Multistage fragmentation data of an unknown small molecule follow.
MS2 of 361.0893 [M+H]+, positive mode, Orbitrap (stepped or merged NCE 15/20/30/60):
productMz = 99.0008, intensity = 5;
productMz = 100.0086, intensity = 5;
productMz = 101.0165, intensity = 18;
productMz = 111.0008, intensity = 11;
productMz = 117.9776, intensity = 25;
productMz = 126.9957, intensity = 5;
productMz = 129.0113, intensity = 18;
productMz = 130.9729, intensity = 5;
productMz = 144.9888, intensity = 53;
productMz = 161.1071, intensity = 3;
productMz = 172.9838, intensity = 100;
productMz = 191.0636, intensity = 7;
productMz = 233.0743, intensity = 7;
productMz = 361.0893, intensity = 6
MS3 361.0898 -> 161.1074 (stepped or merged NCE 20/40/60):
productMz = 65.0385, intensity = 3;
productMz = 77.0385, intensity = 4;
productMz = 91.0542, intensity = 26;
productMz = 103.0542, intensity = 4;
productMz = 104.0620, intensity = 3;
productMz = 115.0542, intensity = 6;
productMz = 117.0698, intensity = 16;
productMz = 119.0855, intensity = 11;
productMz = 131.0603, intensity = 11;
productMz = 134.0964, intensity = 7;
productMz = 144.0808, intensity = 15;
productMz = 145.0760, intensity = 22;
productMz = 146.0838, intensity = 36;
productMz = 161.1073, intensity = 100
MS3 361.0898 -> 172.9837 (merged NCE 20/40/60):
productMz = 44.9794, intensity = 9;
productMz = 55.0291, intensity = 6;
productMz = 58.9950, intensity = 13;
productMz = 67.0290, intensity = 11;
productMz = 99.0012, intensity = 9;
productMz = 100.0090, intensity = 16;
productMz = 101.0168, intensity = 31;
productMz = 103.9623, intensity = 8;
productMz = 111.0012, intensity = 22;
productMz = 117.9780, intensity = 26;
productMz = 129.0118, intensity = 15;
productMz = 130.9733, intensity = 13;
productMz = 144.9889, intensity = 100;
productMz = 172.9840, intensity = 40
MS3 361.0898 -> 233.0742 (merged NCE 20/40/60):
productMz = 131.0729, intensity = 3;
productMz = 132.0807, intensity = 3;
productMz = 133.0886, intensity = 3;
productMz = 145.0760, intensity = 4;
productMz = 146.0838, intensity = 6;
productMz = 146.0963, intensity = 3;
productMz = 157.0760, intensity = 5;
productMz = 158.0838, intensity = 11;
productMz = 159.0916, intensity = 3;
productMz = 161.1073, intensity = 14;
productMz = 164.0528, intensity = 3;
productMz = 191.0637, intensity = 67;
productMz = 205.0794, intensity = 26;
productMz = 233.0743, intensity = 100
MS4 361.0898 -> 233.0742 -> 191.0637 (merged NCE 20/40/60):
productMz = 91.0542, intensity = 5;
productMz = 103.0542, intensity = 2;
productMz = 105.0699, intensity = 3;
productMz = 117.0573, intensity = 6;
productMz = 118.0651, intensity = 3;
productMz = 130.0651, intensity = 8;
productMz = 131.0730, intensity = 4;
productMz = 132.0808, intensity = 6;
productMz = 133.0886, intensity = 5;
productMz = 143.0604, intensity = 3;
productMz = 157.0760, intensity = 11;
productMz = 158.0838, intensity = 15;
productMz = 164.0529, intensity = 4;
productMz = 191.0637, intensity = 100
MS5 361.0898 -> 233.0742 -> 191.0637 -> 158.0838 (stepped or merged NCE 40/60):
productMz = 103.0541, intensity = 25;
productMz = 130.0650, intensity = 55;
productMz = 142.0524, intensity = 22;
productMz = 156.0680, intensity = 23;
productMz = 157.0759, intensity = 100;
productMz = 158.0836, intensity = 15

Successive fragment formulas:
C15H17N6OS2+ -(C10H12N4)-> C5H5N2OS2+
{"formula": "C15H16N6OS2", "class": "Azoles / Tetrazoles", "smiles": "Cc1cc(C)c(-n2nnnc2SCC(=O)Nc2nccs2)c(C)c1", "name": "2-[(1-Mesityl-1H-tetraazol-5-yl)sulfanyl]-N-(1,3-thiazol-2-yl)acetamide"}
